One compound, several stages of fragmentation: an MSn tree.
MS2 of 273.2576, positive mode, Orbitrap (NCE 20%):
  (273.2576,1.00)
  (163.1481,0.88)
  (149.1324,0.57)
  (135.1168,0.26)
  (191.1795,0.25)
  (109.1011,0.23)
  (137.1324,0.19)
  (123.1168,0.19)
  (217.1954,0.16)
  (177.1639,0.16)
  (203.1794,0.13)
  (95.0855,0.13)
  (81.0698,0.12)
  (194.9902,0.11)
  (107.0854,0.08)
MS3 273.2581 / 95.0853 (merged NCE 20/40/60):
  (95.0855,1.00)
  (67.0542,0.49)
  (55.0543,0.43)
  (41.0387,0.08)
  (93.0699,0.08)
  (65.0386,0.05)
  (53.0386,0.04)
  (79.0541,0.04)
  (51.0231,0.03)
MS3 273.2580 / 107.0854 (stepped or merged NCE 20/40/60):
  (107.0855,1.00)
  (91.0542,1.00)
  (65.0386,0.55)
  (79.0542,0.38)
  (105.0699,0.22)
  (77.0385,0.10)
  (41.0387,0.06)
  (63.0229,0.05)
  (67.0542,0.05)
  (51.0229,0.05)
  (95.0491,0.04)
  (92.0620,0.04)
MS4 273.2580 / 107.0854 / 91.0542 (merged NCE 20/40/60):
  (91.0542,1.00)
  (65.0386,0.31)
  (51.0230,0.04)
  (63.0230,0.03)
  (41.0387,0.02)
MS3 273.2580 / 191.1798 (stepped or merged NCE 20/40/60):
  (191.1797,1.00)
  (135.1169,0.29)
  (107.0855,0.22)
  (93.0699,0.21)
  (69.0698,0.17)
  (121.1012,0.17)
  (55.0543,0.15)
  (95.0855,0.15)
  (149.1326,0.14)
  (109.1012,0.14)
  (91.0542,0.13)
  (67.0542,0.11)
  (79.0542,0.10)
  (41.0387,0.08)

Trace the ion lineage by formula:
C20H33+, minus C13H22 gives C7H11+
C20H33+, minus C12H22 gives C8H11+, minus CH4 gives C7H7+
C20H33+, minus C6H10 gives C14H23+
Determine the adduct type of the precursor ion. [M+H-2H2O]+
What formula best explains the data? C20H36O2
What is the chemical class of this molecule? Lipids and lipid-like molecules > Prenol lipids > Diterpenoids
What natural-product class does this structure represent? Terpenoids; Diterpenoids; Labdane diterpenoids
What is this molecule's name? Sclareol
Structure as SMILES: C=CC(C)(O)CCC1C(C)(O)CCC2C(C)(C)CCCC21C
Occurs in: Salvia sclarea, Cistus creticus, Jungermannia infusca and others
